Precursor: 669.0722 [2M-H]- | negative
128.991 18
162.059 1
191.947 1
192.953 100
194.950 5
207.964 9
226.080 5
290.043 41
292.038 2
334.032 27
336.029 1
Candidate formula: C13H15ClFNO4S
Write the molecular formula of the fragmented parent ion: C26H29Cl2F2N2O8S2-
Can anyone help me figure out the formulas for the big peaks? 334.032 C13H14ClFNO4S-, 290.043 C12H14ClFNO2S-, 128.991 C6H3ClF-
So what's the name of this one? 1-(3-chloro-5-fluorobenzenesulfonyl)-3-methylpiperidine-4-carboxylic acid
SMILES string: CC1CN(S(=O)(=O)c2cc(F)cc(Cl)c2)CCC1C(=O)O
Which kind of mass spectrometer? Bruker timsTOF Pro 2
Energy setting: 60 eV
Collision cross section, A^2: 232.5
